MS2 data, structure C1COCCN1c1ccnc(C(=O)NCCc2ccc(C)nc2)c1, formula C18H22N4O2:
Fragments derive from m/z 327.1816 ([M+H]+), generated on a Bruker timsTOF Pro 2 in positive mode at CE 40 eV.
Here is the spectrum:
质荷比;相对强度
92.0506;4
119.0629;2
120.0817;54
135.0927;3
163.0874;100
165.1033;4
181.0977;6
309.1727;2
327.1828;7
